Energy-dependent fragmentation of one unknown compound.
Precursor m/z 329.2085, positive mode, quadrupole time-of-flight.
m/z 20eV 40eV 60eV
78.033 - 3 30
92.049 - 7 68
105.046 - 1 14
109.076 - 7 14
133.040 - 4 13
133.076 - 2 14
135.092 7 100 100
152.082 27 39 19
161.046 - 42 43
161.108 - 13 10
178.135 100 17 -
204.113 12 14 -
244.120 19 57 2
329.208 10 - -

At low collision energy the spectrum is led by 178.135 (C10H16N3+); at high energy, 135.092 (C8H11N2+) takes over.
So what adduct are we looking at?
[M+H]+
Top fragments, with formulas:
204.113 C11H14N3O+; 178.135 C10H16N3+; 161.108 C10H13N2+; 152.082 C7H10N3O+; 135.092 C8H11N2+; 133.076 C8H9N2+; 133.040 C7H5N2O+; 109.076 C6H9N2+
Which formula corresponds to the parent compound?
C17H24N6O
Predicted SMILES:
Cc1ccnc(N2CCN(C(=O)Nc3c(C)nn(C)c3C)CC2)c1
Any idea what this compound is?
4-(4-methylpyridin-2-yl)-N-(1,3,5-trimethyl-1H-pyrazol-4-yl)piperazine-1-carboxamide
